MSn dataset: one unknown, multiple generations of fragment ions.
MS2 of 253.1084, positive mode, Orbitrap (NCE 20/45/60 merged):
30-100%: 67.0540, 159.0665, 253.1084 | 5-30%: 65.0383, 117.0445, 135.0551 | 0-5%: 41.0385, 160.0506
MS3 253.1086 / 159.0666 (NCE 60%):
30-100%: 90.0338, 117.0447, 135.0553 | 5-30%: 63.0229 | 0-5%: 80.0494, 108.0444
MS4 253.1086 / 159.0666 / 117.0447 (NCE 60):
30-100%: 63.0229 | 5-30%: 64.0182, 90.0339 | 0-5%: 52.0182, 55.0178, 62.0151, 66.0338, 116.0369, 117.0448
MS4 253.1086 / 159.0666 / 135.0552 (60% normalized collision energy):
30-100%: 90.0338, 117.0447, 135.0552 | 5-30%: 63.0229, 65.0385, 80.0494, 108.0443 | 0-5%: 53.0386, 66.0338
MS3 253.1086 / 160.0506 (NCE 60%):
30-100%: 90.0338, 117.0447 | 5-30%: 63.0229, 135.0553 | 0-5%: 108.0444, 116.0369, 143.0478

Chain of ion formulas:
C14H13N4O+, minus C6H6O gives C8H7N4+, minus CH2N2 gives C7H5N2+
Adduct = [M+H]+
Formula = C14H12N4O
Smiles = c1(-c2nccc3[nH]ccc23)noc(C2CC=CC2)n1
